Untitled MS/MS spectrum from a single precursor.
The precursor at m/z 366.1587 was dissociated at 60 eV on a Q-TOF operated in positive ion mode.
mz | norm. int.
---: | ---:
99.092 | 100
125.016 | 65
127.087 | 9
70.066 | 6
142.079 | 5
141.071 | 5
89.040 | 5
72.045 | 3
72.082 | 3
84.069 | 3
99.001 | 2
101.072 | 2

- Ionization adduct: [M+H]+
- Give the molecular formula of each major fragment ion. 142.079 C11H10+, 127.087 C6H11N2O+, 125.016 C7H6Cl+, 99.092 C5H11N2+, 70.066 C4H8N+
- Ion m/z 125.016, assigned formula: C7H6Cl+
- Do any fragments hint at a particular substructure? 125.016 = chlorobenzyl
- Based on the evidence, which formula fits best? C18H24ClN3O3
- Groups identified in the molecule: amide, lactam, tertiary amine, benzene ring, piperazine, aryl chloride
- Top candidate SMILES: C1COCC1(Cc1ccc(Cl)cc1)NC(=O)CN1CCN(C)C(=O)C1
